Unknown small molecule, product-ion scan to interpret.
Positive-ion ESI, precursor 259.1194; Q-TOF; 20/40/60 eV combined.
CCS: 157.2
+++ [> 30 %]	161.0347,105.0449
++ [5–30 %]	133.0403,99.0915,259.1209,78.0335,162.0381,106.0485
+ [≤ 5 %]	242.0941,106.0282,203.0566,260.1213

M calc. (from [M+H]+): 259.1194 - 1.0073 = 258.1121 Da
Formula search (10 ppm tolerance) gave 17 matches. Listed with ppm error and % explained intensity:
C13H14N4O2 +1.7 ppm, 95%
C8H17F3N4S -1.9 ppm, 50%
C10H15FN4O3 -2.7 ppm, 49%
C8H15ClN8 +5.0 ppm, 93%
No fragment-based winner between C13H14N4O2 and C8H15ClN8; C13H14N4O2 is assigned (+1.7 ppm, RDBE 9).
Diagnostic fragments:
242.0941 C13H12N3O2+, loss of ammonia (H3N)
133.0403 C7H5N2O+, loss of C6H10N2O
105.0449 C6H5N2+, loss of C7H10N2O2
99.0915 C5H11N2+, loss of C8H4N2O2
Spectrum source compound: CC(C)Cc1noc(-c2cccc3[nH]c(=O)[nH]c23)n1, C13H14N4O2.
